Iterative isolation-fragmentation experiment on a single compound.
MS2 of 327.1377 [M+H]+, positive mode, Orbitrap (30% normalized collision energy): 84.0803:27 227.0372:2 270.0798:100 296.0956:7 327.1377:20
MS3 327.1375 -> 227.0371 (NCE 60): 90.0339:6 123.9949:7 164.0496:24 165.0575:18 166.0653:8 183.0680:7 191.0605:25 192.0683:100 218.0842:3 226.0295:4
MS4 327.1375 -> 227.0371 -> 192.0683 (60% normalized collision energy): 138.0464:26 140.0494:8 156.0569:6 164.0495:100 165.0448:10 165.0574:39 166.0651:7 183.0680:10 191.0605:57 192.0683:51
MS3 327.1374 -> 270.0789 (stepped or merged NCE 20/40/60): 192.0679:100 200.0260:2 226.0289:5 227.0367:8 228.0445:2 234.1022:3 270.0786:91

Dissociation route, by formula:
C18H20ClN4+ -(C5H12N2)-> C13H8ClN2+ -(Cl)-> C13H8N2+
C18H20ClN4+ -(C3H7N)-> C15H13ClN3+
Question: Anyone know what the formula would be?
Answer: C18H19ClN4
Question: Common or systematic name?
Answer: clozapine
Question: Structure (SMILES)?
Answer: CN1CCN(C2=Nc3cc(Cl)ccc3Nc3ccccc32)CC1
